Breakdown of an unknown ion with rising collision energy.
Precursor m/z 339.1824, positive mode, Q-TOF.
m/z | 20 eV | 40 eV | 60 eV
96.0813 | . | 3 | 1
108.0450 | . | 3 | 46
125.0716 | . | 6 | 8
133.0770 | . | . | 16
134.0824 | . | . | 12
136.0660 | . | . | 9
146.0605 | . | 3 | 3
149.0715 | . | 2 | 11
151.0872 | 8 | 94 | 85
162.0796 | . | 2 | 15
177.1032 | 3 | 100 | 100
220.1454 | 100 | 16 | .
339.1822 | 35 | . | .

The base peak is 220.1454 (C12H18N3O+) when the collision energy is low and 177.1032 (C10H13N2O+) when it is high.
Which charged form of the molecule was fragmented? [M+H]+
From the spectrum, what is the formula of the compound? C19H22N4O2
Putative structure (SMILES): COc1ccnc(N2CCN(C(C)c3nc4ccccc4o3)CC2)c1
